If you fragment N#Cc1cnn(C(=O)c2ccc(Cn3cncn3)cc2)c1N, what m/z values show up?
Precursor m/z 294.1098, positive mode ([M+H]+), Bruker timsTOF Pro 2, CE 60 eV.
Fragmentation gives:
- s [over 30%]: 90.047 [C7H6+] / 89.039 [C7H5+]
- m [5 to 30%]: 118.042
- w [up to 5%]: 119.036 [C5H3N4+] / 77.039 [C6H5+]
CCS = 168.2
